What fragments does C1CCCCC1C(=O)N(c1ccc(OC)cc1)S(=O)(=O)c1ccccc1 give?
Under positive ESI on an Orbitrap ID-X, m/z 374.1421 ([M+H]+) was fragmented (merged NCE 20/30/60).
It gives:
Intense (> 30 %): 123.068 233.142. Moderate (5–30 %): 55.054 83.085 108.044 122.060 178.086 232.134 374.144. Faint (≤ 5 %): 198.091.
